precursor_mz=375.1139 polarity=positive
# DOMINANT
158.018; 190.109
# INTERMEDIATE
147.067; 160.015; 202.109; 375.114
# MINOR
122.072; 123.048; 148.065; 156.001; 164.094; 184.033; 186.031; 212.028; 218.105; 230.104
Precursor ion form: [M+H]+. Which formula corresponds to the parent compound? C17H16ClFN6O. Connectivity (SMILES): Cc1nc(NC2CCN(c3ccc(F)c(Cl)c3)C2=O)c2cnn(C)c2n1. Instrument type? Bruker timsTOF Pro 2. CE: 40 eV. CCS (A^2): 191.1.
